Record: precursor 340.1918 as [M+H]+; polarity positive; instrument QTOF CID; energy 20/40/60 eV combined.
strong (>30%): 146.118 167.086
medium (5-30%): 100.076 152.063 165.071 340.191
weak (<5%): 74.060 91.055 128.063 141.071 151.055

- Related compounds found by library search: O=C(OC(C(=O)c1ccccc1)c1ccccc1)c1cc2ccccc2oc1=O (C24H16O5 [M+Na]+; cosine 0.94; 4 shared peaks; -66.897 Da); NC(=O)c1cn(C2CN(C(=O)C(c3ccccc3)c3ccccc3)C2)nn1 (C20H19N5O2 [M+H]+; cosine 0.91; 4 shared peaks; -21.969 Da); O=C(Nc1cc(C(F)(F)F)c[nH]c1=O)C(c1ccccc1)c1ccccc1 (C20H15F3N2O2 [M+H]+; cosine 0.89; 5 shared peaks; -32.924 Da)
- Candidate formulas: C21H25NO3 (+3.2 ppm), C12H30N5O2PS (-3.7 ppm), C19H27F2NS (+3.8 ppm), C13H30ClN5OS (-4.2 ppm); 30 CHNOPSFCl formulas within 10 ppm
- Which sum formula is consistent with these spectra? C21H25NO3
- Diagnostic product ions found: 100.076 = methylene-morpholinium
- Rings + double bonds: 10
- Give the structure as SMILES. CCOCC1CN(C(=O)C(c2ccccc2)c2ccccc2)CCO1
